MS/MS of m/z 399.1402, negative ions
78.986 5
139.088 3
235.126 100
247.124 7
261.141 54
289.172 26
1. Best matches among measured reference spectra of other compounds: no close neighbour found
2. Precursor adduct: [M+HCOO]-
3. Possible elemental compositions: C17H23FN2O3S (+1.9 ppm), C20H19F5 (+3.7 ppm), C9H22ClF3N6O3 (+7.3 ppm), C8H22F3N6O4P (+7.8 ppm); 78 CHNOPSFCl formulas within 10 ppm
4. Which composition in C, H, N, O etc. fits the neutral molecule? C17H23FN2O3S
5. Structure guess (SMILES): O=C(CN1CCS(=O)(=O)CC1)NC1(c2ccc(F)cc2)CCCC1
6. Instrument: Bruker timsTOF Pro 2
7. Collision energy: 40 eV
8. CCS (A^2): 188.9
